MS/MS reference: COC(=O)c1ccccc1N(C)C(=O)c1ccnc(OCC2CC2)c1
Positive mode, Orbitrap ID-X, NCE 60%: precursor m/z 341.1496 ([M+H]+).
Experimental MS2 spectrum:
41.038:2 "C3H5+"|55.054:18 "C4H7+"|56.049:7|67.017:5|70.028:4|
94.028:47 "C5H4NO+"|122.023:100 "C6H4NO2+"|134.060:3 "C8H8NO+"|135.055:7 "C7H7N2O+"|187.086:3 "C11H11N2O+"|
227.081:4 "C13H11N2O2+"|255.076:11 "C14H11N2O3+"
